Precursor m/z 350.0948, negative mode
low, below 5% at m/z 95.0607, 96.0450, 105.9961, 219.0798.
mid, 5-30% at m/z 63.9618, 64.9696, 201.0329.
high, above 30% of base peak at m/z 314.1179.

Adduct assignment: [M+Cl]-
Q: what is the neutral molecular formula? C13H21N3O4S
Can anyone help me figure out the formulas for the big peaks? 314.1179 C13H20N3O4S-; 64.9696 HO2S-; 63.9618 O2S-
Which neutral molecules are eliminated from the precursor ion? ClH (hydrogen chloride) to 314.1179
Inferred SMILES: Cc1noc(C)c1S(=O)(=O)NC1CN(C2CCOCC2)C1
Which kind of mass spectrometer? Orbitrap ID-X
Collision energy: stepped or merged NCE 15/20/60
